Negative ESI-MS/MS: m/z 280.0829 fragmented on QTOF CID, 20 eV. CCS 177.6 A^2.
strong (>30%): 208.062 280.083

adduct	[M-H]-
neutral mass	281.0899
candidate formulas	C13H15NO6 (+0.9 ppm), C11H15ClF3N3 (-1.7 ppm), C12H10F3N5 (+4.8 ppm), C8H16ClF4N3O (-5.8 ppm), C9H14F3N5S (-7.2 ppm); 23 CHNOPSFCl formulas within 10 ppm
formula	C13H15NO6
smiles	COc1cc(C(=O)NCCC(=O)O)cc2c1OCCO2
